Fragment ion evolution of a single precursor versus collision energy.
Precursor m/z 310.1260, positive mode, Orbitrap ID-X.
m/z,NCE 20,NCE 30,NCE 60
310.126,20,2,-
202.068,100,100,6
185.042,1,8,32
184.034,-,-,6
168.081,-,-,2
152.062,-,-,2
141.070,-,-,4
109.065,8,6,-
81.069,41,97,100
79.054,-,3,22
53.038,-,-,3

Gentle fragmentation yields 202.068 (C12H12NS+) as the main ion, while stronger fragmentation makes 81.069 (C6H9+) the main ion.
Fragmented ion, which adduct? [M+H-H2O]+. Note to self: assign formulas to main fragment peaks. 202.068 C12H12NS+, 185.042 C12H9S+, 81.069 C6H9+, 79.054 C6H7+. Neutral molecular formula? C19H21NO2S. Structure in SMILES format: c1cc(C(O)CNC(=O)C2CC=CCC2)ccc1-c1cccs1.
